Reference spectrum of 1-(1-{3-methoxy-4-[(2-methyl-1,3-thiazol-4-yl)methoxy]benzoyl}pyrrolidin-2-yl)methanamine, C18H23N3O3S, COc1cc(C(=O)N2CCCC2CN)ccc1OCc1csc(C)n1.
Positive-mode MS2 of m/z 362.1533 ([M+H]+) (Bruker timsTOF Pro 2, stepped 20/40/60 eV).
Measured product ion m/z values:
362.1537 (100, C18H24N3O3S+), 112.0222 (77, C5H6NS+), 262.0542 (59, C13H12NO3S+), 345.1279 (12, C18H21N2O3S+), 70.9953 (7), 84.0812 (5, C5H10N+), 247.0310 (4), 234.1132 (3, C13H16NO3+), 219.0353 (3, C11H9NO2S+), 163.0431 (2), 234.0592 (2, C12H12NO2S+), 250.1316 (2), 151.0396 (2, C8H7O3+)
